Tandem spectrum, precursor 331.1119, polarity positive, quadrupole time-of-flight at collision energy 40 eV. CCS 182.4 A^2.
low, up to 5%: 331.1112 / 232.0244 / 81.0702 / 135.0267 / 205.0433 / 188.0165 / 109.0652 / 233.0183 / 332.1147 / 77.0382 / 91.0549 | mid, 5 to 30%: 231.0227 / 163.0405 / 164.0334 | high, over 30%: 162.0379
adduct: [M+H]+
formula: C17H18N2O3S
groups: carboxylic acid; amide; benzene ring
smiles: C1CCC(C(=O)O)C(NC(=O)c2cc(-c3ccccc3)ns2)C1
